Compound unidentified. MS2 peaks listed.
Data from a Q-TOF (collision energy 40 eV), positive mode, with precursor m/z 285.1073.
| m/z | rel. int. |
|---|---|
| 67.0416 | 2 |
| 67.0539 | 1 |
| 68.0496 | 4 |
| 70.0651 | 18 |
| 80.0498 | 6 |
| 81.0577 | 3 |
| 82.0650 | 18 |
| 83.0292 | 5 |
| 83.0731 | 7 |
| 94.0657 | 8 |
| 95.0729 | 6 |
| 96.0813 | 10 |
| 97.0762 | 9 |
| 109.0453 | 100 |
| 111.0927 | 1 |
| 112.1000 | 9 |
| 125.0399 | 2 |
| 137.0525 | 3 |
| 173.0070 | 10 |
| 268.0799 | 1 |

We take [M+H-H2O]+, so the intact neutral weighs 285.1073 + 17.0033 = 302.1106 Da.
Of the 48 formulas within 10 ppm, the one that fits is C13H19FN2O3S (+1.8 ppm, RDBE 5).
Given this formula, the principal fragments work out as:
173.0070 C7H6FO2S+, loss of C6H12N2
109.0453 C7H6F+, loss of C6H12N2O2S; fluorobenzyl
96.0813 C6H10N+, loss of C7H8FNO2S
82.0650 C5H8N+, loss of C8H10FNO2S
70.0651 C4H8N+, loss of C9H10FNO2S
The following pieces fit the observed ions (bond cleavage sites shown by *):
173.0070 *S(=O)(=O)c1ccc(F)cc1C
109.0453 *c1ccc(F)cc1C
The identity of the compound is Cc1cc(F)ccc1S(=O)(=O)N1CCC(O)(CN)CC1, formula C13H19FN2O3S.
